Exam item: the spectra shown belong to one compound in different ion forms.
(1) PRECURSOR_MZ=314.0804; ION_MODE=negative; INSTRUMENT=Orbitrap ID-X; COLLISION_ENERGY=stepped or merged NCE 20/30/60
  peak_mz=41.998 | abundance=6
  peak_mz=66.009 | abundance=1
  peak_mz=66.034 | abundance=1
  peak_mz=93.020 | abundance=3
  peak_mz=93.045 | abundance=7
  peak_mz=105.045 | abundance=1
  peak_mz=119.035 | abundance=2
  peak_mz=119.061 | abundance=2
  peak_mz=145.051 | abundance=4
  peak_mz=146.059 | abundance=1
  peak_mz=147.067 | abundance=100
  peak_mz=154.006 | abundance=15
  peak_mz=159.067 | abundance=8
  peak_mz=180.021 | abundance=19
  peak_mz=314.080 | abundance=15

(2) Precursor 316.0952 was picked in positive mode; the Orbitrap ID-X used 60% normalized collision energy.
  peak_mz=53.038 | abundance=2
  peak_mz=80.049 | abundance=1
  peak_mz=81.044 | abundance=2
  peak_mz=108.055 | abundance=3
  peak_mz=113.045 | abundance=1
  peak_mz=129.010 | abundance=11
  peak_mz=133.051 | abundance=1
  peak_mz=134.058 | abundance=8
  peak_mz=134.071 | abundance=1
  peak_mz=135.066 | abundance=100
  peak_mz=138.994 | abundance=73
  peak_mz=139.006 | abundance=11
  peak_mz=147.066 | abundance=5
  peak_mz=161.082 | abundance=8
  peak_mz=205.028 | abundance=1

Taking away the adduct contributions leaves 315.0877 from 314.0804 as [M-H]-; 315.0879 from 316.0952 as [M+H]+.
formula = C15H14ClN5O
fragments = from the [M+H]+ precursor, 161.082 C8H9N4+; 147.066 C7H7N4+; 138.994 C7H4ClO+; 135.066 C6H7N4+; 134.058 C6H6N4+
smiles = O=C(NCCCc1cnc2ncnn2c1)c1cccc(Cl)c1
